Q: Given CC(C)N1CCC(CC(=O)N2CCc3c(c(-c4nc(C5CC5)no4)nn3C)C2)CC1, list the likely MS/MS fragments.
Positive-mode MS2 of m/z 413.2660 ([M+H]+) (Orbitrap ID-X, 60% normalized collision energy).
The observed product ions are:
55.054 [0.04] C4H7+; 80.049 [0.03] C5H6N+; 81.069 [0.03] C6H9+; 82.065 [1.00] C5H8N+; 83.049 [0.19] C5H7O+; 124.112 [0.64] C8H14N+; 126.091 [0.28] C7H12NO+; 135.055 [0.03]; 138.091 [0.08] C8H12NO+; 149.071 [0.02] C8H9N2O+; 164.081 [0.21] C8H10N3O+; 168.138 [0.09] C10H18NO+; 176.082 [0.02] C9H10N3O+; 182.092 [0.13]; 244.119 [0.03] C12H14N5O+; 246.134 [0.04] C12H16N5O+; 272.139 [0.03]; 354.192 [0.02] C19H24N5O2+
